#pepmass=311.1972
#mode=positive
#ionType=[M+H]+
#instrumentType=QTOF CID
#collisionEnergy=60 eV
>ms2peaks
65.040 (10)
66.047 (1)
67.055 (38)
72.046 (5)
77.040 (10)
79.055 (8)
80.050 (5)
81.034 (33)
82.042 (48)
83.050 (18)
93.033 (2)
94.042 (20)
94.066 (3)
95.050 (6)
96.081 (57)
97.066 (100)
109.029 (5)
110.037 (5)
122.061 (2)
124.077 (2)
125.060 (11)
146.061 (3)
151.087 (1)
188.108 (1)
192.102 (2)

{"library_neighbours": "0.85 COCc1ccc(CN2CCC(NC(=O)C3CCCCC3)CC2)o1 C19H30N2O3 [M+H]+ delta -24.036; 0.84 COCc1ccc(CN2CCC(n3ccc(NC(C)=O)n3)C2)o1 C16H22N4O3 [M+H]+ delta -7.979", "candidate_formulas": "C16H26N2O4 (+2.1 ppm), C14H28F2N2OS (+2.8 ppm), C14H31O5P (-3.2 ppm), C16H29ClF2O (+7.8 ppm), C15H29F2O2P (+8.4 ppm); 21 CHNOPSFCl formulas within 10 ppm", "formula": "C16H26N2O4", "smiles": "COCc1ccc(CN2CCCC(O)(CC(=O)N(C)C)C2)o1"}
